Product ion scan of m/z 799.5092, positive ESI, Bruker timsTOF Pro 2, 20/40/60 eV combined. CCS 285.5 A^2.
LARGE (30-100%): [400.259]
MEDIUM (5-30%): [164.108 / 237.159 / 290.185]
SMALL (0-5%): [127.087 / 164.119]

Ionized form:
[2M+H]+
Neutral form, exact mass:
399.2522
What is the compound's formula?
C23H33N3O3
Which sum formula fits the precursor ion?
C46H67N6O6+
Peak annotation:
400.259 C23H34N3O3+; 290.185 C16H24N3O2+; 237.159 C13H21N2O2+; 164.108 C10H14NO+; 127.087 C6H11N2O+
Structural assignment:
C1CN(C(=O)NC2CCN(C(=O)C3CCCCC3)CC2)CC(c2ccco2)=C1C
